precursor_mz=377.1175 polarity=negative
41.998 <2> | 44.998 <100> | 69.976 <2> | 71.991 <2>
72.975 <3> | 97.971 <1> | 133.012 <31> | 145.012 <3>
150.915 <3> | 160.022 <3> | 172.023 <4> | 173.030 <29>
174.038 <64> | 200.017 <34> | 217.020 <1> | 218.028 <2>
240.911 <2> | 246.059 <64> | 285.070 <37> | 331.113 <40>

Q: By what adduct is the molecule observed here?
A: [M+HCOO]-
Q: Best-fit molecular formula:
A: C17H20N2O3S
Q: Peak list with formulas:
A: 331.113 C17H19N2O3S-, 285.070 C15H13N2O2S-, 246.059 C13H12NO2S-, 174.038 C10H8NS-, 44.998 CHO2-
Q: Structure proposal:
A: CCCNC(=O)Nc1cc(-c2ccccc2)sc1C(=O)OCC
Q: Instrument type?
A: Orbitrap ID-X, MSn scans merged into one pseudo-MS2
Q: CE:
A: stepped or merged NCE 15/20/40/60
